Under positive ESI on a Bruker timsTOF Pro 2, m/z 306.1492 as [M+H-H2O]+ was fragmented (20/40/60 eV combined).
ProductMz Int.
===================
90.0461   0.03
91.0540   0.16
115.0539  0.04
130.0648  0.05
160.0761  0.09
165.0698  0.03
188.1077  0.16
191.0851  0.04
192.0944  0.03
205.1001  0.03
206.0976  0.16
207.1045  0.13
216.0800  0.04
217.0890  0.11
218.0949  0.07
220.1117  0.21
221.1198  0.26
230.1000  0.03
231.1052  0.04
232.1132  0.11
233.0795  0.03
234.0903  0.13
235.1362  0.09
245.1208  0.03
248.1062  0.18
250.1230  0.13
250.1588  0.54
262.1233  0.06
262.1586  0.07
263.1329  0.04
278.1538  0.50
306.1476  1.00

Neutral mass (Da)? 323.1521
Deduce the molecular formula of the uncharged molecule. C20H21NO3
Q: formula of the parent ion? C20H20NO2+
Exercise: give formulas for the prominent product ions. 278.1538 C19H20NO+; 250.1588 C18H20N+; 250.1230 C17H16NO+; 248.1062 C17H14NO+; 221.1198 C16H15N+; 220.1117 C16H14N+; 188.1077 C12H14NO+; 91.0540 C7H7+
List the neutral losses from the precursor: CO (carbon monoxide) to 278.1538
Any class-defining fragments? 91.0540 = benzyl/tropylium
Common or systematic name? N-(2,5-dimethylphenyl)-N-ethyl-1-oxo-3,4-dihydro-1H-2-benzopyran-3-carboxamide
Structure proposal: CCN(C(=O)C1Cc2ccccc2C(=O)O1)c1cc(C)ccc1C
